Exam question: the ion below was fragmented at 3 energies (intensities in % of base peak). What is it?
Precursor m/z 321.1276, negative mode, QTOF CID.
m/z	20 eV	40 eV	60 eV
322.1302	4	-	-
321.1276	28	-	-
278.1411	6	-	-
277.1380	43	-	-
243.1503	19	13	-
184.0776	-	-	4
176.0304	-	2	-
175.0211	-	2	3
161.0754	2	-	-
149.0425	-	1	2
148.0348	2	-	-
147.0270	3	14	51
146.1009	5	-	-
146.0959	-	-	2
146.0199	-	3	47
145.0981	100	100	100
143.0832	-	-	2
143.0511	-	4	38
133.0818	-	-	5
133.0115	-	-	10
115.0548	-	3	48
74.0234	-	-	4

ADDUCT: [M-H]-
FORMULA: C16H22N2O3S
SMILES: CN(C)CCN(CC(=O)O)C(=O)C1SCCc2ccccc21
